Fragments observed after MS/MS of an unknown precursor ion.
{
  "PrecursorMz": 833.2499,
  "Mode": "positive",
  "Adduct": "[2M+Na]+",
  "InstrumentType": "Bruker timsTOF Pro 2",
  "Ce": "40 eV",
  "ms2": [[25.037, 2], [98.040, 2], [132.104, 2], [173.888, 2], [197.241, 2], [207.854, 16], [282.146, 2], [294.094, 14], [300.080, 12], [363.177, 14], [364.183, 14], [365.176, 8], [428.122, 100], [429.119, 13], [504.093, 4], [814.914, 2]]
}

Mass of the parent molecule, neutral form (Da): 405.1300. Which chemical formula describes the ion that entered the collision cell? C40H36F6N6NaO6+. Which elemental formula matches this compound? C20H18F3N3O3. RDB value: 12. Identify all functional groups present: amide; alcohol; benzene ring; pyridine; trifluoromethyl. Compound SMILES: Cc1noc2nc(-c3cccc(C(F)(F)F)c3)cc(C(=O)N3CC(C(C)O)C3)c12.
